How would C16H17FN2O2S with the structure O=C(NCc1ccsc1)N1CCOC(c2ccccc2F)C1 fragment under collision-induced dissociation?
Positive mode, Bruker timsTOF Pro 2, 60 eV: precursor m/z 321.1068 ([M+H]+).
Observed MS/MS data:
<mz>77.0388 91.0548 97.0113 101.0392 103.0548 109.0454 117.0580 118.0657 121.0453 137.0642 146.0534 148.0563</mz>
<intensity>0.11 0.23 1.00 0.15 0.17 0.48 0.10 0.19 0.10 0.16 0.11 0.12</intensity>
<label>"C6H5+" "" "" "" "" "C7H6F+" "" "" "C8H6F+" "" "C10H7F+" "C9H7FN+"</label>
Collision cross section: 173.0
